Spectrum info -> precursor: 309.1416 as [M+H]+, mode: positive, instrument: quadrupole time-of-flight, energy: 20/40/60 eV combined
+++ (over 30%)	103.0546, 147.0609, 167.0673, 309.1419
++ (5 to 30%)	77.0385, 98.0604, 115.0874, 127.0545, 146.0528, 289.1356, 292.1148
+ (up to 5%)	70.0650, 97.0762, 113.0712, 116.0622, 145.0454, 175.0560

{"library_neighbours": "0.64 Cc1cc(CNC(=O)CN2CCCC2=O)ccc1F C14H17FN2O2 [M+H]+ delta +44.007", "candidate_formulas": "C16H18F2N2O2 (+2.2 ppm), C15H23ClF2O2 (-3.7 ppm), C13H22ClF5 (+4.2 ppm), C16H21FN2OS (-5.0 ppm), C19H17FN2O (+5.9 ppm); 32 CHNOPSFCl formulas within 10 ppm", "formula": "C16H18F2N2O2", "precursor_ion": "C16H19F2N2O2+", "fragments": "167.0673 C10H9F2+; 147.0609 C10H8F+; 103.0546 C8H7+", "groups": "amide, benzene ring, pyrrolidine", "name": "1-(3,3-difluoro-1-phenylcyclobutanecarbonyl)pyrrolidine-3-carboxamide", "smiles": "c1ccccc1C1(C(=O)N2CCC(C(N)=O)C2)CC(F)(F)C1"}
